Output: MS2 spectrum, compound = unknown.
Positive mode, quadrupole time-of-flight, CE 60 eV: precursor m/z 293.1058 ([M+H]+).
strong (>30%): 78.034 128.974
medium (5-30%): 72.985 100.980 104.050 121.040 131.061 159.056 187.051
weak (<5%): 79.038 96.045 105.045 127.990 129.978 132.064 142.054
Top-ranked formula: C15H17ClN2O2
Write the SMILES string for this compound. CC(C)(C)CN(C(=O)c1ccc(Cl)o1)c1ccccn1
